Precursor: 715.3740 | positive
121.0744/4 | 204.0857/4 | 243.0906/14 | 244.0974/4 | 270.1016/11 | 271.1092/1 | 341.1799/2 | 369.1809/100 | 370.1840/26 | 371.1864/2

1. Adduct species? [2M+Na]+
2. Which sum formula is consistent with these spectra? C17H23FN6O
3. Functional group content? urea, benzene ring, aryl fluoride
4. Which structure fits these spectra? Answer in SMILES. CCCCn1nnnc1CNC(=O)NCC1(c2cccc(F)c2)CC1
5. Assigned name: 1-[(1-butyl-1H-1,2,3,4-tetrazol-5-yl)methyl]-3-{[1-(3-fluorophenyl)cyclopropyl]methyl}urea
6. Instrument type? Bruker timsTOF Pro 2
7. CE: 60 eV
8. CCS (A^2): 262.1
